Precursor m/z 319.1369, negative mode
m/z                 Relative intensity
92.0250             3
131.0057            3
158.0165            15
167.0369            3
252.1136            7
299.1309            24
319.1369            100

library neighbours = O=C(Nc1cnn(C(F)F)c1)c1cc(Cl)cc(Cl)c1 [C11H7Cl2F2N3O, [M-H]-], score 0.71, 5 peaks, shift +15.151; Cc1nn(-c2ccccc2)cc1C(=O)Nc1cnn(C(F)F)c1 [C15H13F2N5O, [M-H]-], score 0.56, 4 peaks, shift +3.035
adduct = [M-H]-
neutral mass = 320.1449
candidate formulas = C8H22F2N6O3S (-0.1 ppm), C19H17FN4 (+1.4 ppm), C16H18F2N4O (-2.2 ppm); 20 CHNOPSFCl formulas within 5 ppm
formula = C16H18F2N4O
smiles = Cc1ccccc1CC1CN(C(=O)Nc2cnn(C(F)F)c2)C1
instrument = Orbitrap ID-X
collision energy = NCE 20%
